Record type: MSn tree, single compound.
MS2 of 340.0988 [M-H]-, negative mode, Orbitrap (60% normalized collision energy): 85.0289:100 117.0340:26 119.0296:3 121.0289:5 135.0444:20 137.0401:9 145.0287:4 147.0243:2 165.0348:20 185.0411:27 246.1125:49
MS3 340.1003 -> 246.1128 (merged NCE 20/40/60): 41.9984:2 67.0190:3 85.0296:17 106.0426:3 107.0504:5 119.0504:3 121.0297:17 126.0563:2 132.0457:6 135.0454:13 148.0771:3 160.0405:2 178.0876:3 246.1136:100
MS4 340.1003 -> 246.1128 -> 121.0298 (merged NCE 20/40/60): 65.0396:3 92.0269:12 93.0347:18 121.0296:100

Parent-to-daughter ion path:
C16H16F2NO5- -(C2F2O2)-> C14H16NO3- -(C7H11NO)-> C7H5O2-
{"formula": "C16H17F2NO5", "smiles": "C1(C(=O)O)(C(=O)N2CCOC(c3cccc(OC(F)F)c3)C2)CC1"}
